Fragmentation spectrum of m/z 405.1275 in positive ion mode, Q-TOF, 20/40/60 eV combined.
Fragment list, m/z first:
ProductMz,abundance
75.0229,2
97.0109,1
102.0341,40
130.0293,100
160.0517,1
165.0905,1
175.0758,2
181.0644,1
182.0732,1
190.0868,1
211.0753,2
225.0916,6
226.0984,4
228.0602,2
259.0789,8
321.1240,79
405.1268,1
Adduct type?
[M+H]+
Neutral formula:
C23H20N2O3S
SMILES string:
c12cc(OC)c(OC)cc1CCN(C(=O)c1ccc(C#N)cc1)C2c1cccs1
